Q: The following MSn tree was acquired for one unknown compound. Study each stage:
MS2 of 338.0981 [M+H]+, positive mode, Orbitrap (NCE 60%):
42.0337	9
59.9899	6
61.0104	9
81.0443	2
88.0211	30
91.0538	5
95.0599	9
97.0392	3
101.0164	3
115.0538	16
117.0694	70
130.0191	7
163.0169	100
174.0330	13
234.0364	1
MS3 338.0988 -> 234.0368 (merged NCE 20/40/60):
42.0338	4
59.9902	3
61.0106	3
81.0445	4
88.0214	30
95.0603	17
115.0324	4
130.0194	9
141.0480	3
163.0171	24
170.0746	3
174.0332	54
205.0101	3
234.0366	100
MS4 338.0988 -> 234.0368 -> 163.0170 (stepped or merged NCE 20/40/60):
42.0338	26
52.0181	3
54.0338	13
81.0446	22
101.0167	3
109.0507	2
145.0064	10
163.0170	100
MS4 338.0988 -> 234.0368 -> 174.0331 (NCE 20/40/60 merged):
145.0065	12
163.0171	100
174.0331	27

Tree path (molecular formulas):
C15H20N3O2S2+ -(C8H8)-> C7H12N3O2S2+ -(C2H4S)-> C5H8N3O2S+
- State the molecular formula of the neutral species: C15H19N3O2S2
- Output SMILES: Cn1cnc(S(=O)(=O)N2CCSC(c3ccccc3)CC2)c1
